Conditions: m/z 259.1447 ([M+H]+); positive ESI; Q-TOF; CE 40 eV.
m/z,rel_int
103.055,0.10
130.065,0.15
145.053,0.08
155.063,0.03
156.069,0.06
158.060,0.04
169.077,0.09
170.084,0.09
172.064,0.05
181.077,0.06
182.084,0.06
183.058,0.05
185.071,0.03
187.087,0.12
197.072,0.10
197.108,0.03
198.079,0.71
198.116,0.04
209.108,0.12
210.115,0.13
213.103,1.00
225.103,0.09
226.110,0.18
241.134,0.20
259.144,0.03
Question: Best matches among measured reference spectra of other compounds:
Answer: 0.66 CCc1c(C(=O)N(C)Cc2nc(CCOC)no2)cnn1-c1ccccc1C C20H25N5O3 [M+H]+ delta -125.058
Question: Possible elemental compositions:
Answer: C12H19FN2O3 (-2.1 ppm), C15H18N2O2 (+2.3 ppm), C10H19ClN6 (+5.6 ppm), C9H20F2N2O4 (-6.5 ppm); 13 CHNOPSFCl formulas within 10 ppm
Question: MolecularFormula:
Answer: C15H18N2O2
Question: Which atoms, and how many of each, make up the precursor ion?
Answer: C15H19N2O2+
Question: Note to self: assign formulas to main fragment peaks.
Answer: 241.134 C15H17N2O+; 226.110 C14H14N2O+; 213.103 C13H13N2O+; 198.079 C12H10N2O+; 130.065 C9H8N+
Question: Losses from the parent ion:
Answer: H2O (water) to 241.134
Question: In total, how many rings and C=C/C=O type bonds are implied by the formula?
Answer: 8
Question: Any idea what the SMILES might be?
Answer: COc1cccc2c(N3CCCC(O)C3)nccc12
